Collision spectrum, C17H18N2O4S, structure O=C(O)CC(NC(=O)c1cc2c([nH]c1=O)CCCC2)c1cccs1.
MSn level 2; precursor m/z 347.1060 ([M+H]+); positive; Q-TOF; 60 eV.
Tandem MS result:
{"mz_values": [77.0381, 85.0105, 91.0547, 93.0696, 103.0543, 106.0294, 111.0268, 113.0058, 120.0809, 130.0655, 148.0763, 176.0711], "intensity_values": [6, 42, 5, 8, 6, 6, 5, 57, 12, 5, 11, 100], "assignment": ["", "C4H5S+", "", "", "", "C6H4NO+", "C6H7S+", "", "C8H10N+", "C9H8N+", "C9H10NO+", "C10H10NO2+"]}
